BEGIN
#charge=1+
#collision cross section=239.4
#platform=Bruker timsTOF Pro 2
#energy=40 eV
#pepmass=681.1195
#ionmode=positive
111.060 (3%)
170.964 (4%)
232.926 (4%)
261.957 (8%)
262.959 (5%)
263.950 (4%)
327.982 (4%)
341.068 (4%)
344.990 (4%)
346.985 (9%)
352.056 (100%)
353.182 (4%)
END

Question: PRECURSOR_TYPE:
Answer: [2M+Na]+
Question: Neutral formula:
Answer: C16H15N3OS2
Question: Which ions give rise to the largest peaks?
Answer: 352.056 C16H15N3NaOS2+
Question: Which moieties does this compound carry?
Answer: amide, benzene ring, thiazole
Question: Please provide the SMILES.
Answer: Cc1nc(-c2cccc(C(=O)NC(C)c3nccs3)c2)cs1
